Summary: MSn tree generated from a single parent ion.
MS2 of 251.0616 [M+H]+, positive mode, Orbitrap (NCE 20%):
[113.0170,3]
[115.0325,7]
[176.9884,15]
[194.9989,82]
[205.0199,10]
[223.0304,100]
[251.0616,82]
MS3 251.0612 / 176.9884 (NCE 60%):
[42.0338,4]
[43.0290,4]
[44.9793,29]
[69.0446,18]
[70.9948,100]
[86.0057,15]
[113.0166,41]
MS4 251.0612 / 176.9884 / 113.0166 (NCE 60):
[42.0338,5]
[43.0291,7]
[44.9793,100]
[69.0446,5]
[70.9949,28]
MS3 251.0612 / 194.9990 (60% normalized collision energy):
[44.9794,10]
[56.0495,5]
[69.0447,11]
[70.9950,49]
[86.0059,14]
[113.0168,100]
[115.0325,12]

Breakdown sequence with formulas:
C8H16N2O3PS+, minus C4H10O gives C4H6N2O2PS+, minus HO2P gives C4H5N2S+
C8H16N2O3PS+, minus C4H8 gives C4H8N2O3PS+
Q: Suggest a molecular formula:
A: C8H15N2O3PS
Q: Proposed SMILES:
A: CCOP(=O)(Cc1csc(N)n1)OCC
